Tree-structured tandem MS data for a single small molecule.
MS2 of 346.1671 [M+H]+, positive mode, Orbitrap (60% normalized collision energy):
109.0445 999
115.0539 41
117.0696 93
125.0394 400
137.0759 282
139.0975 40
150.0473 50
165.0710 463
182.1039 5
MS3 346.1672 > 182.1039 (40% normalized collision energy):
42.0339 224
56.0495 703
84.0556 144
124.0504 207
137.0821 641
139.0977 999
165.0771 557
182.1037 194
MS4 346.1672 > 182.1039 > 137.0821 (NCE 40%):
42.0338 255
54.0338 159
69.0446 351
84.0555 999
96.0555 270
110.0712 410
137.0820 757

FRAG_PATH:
C17H21FN5O2+ -(C10H9FO)-> C7H12N5O+ -(CH3NO)-> C6H9N4+
Elemental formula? C17H20FN5O2. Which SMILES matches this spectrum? Cc1nc2n(n1)CCN(C(=O)NC1CCCOc3cc(F)ccc31)C2.
